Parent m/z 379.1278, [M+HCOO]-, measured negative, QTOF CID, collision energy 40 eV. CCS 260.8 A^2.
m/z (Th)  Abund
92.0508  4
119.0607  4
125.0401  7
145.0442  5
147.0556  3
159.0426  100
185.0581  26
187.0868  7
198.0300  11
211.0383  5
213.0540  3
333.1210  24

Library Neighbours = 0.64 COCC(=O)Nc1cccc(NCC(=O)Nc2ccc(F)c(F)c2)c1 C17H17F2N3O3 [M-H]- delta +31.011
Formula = C18H17F3N2O
Groups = amide, benzene ring, pyridine, trifluoromethyl
Smiles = Cc1ccc(CNC(=O)C2CC2c2cccc(C(F)(F)F)c2)cn1
